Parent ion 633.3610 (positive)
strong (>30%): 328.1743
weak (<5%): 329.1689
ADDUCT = [2M+Na]+
FORMULA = C15H23N5O2
FRAGMENTS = 328.1743 C15H23N5NaO2+
INSTRUMENT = Bruker timsTOF Pro 2
COLLISION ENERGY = 20 eV
CCS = 259.4
